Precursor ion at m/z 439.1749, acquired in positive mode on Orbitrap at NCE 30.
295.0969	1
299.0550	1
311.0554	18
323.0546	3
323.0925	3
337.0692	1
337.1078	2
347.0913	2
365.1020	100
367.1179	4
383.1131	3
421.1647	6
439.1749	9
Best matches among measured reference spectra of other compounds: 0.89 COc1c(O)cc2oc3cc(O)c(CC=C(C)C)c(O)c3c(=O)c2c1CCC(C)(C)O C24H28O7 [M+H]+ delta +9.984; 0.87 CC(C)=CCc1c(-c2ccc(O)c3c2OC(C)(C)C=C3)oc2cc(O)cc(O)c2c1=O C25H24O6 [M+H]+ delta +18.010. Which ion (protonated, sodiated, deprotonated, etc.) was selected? [M+H]+. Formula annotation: C25H26O7. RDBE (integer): 13. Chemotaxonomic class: Flavonoids / Flavones. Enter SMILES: c1(=O)c(CC=C(C)C)c(-c2ccc(O)cc2O)oc2c(CC(O)C(=C)C)c(O)cc(O)c12.
